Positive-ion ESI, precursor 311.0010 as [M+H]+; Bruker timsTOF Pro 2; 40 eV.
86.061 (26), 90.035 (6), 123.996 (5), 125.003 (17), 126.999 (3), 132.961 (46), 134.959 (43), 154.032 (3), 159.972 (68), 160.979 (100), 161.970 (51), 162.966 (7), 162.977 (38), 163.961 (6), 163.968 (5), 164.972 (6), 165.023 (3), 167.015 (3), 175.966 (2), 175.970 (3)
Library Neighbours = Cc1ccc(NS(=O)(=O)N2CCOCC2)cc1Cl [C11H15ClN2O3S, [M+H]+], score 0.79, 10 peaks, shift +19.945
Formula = C10H12Cl2N2O3S
Groups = aniline nitrogen; sulfonamide; benzene ring; morpholine; aryl chloride
Smiles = O=S(=O)(Nc1ccc(Cl)c(Cl)c1)N1CCOCC1
